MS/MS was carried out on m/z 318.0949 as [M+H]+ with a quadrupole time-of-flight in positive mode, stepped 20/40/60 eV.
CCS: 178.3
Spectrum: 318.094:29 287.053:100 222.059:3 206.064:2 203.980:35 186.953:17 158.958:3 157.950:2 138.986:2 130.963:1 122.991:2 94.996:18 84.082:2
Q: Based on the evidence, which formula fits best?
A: C12H19N3O3S2
Q: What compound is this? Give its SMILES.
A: CNCC1CCCN1C(=O)c1cc(S(N)(=O)=O)c(C)s1
